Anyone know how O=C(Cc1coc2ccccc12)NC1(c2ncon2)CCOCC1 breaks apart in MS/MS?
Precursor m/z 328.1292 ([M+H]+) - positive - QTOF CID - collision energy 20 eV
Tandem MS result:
83.050 3 C5H7O+
100.076 10 C5H10NO+
108.045 3 C6H6NO+
123.056 55 C6H7N2O+
125.072 5 C6H9N2O+
131.050 48 C9H7O+
141.066 14 C6H9N2O2+
153.066 100 C7H9N2O2+
159.045 10 C10H7O2+
170.093 69 C7H12N3O2+
176.071 39 C10H10NO2+
188.071 3 C11H10NO2+
240.102 5 C15H14NO2+
258.113 6 C15H16NO3+
328.130 29 C17H18N3O4+
